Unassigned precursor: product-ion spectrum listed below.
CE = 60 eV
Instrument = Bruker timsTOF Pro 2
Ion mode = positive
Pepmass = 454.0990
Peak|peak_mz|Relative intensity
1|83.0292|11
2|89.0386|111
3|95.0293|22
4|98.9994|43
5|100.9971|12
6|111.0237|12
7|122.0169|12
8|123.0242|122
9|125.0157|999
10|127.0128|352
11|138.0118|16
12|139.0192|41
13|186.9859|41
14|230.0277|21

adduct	[M+H]+
formula	C20H21ClFN3O4S
name	3-{4-[(3-chlorophenyl)methyl]-3-oxopiperazine-1-carbonyl}-N-ethyl-4-fluorobenzene-1-sulfonamide
smiles	CCNS(=O)(=O)c1ccc(F)c(C(=O)N2CCN(Cc3cccc(Cl)c3)C(=O)C2)c1
